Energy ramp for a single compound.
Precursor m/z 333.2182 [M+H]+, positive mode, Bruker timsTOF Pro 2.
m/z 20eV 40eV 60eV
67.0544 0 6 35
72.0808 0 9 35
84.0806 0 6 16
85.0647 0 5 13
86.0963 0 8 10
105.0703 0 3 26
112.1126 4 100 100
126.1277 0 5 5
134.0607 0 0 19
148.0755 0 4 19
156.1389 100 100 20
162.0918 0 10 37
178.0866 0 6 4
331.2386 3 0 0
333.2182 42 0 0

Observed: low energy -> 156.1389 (C9H18NO+) base peak; high energy -> 112.1126 (C7H14N+) base peak.
Q: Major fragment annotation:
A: 162.0918 C10H12NO+; 156.1389 C9H18NO+; 148.0755 C9H10NO+; 134.0607 C8H8NO+; 112.1126 C7H14N+; 105.0703 C8H9+; 85.0647 C5H9O+; 84.0806 C5H10N+
Q: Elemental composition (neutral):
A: C19H28N2O3
Q: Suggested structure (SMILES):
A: CC(C)C(NC1CCOCC1)C(=O)Nc1ccc2c(c1)CCCO2
